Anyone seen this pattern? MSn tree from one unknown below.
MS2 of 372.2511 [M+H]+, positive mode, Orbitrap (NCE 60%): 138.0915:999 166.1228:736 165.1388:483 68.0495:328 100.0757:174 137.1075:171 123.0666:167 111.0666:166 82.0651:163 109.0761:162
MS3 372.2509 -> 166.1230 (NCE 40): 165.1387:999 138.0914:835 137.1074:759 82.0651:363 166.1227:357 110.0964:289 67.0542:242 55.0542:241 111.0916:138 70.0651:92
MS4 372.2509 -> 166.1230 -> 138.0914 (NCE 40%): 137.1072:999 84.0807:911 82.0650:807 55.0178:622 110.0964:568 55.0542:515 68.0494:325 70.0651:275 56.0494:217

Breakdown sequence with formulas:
C19H30N7O+ -(C9H14N6)-> C10H16NO+ -(C2H4)-> C8H12NO+
Empirical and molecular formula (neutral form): C19H29N7O
Structure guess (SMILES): Cc1cc(C)n(Cc2nnc(N3CCC(N4CCCCC4=O)CC3)n2C)n1
